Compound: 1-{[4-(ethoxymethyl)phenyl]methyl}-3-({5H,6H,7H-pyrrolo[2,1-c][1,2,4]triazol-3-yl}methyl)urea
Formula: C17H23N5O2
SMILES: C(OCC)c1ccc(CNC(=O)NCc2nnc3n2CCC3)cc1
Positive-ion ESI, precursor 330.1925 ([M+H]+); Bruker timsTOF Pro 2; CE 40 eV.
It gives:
> 93.070 37 = C7H9+
> 105.070 37 = C8H9+
> 110.072 253 = C5H8N3+
> 121.065 27 = C8H9O+
> 122.072 1000 = C6H8N3+
> 139.098 356 = C6H11N4+
> 149.097 22 = C10H13O+
> 165.078 545 = C7H9N4O+
Ion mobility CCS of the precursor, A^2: 166.8
